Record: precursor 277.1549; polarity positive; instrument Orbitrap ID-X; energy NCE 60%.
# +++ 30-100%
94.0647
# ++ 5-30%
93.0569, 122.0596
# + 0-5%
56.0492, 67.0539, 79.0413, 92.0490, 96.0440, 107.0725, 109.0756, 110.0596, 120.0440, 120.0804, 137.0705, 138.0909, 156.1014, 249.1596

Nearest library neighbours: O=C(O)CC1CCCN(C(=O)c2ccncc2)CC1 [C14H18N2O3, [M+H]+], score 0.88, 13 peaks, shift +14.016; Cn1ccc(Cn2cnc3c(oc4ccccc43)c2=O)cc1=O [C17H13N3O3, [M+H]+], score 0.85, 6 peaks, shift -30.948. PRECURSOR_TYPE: [M+H]+. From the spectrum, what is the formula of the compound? C15H20N2O3. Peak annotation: 137.0705 C7H9N2O+, 122.0596 C7H8NO+, 94.0647 C6H8N+, 93.0569 C6H7N+. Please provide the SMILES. OC(=O)CCC1CCN(C(=O)c2ccnc(C)c2)CC1. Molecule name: 3-[1-(2-methylpyridine-4-carbonyl)piperidin-4-yl]propanoic acid.
